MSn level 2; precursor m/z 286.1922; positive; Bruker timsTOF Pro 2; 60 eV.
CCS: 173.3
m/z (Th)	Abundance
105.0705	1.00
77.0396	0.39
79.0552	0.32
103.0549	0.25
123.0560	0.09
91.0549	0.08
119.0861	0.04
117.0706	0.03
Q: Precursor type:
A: [M+H]+
Q: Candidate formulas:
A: C9H25ClFN7 (+1.8 ppm), C17H23N3O (+2.8 ppm), C15H28NO2P (-3.0 ppm), C7H24FN9S (-3.6 ppm), C10H20FN9 (+8.3 ppm); 11 CHNOPSFCl formulas within 10 ppm
Q: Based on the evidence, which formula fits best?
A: C17H23N3O
Q: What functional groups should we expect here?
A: amide; benzene ring; pyrazole
Q: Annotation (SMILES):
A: c1(C(=O)NCc2ccccc2CC(C)C)cc(C)n(C)n1
